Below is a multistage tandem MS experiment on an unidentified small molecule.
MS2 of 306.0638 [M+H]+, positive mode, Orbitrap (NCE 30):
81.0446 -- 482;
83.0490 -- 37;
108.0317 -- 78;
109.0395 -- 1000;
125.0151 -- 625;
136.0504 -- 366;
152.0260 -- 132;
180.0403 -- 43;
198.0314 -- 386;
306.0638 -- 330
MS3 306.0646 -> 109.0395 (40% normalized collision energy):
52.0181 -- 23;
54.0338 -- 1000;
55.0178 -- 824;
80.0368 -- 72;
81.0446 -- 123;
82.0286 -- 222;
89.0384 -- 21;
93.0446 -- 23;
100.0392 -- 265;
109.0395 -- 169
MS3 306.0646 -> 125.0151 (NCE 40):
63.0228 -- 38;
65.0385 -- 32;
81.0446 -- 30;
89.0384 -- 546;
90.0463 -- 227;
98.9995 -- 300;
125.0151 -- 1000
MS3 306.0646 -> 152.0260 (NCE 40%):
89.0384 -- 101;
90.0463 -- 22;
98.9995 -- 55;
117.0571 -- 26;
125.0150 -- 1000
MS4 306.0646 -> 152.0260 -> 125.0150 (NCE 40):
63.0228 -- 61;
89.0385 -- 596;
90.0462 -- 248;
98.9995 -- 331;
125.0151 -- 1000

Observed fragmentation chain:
C14H13ClN3O3+ -(C9H8ClNO2)-> C5H5N2O+
C14H13ClN3O3+ -(C7H7N3O3)-> C7H6Cl+
C14H13ClN3O3+ -(C6H6N2O3)-> C8H7ClN+ -(CHN)-> C7H6Cl+
{"formula": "C14H12ClN3O3", "smiles": "O=C(O)CN(Cc1ccc(Cl)cc1)C(=O)c1ccnnc1"}
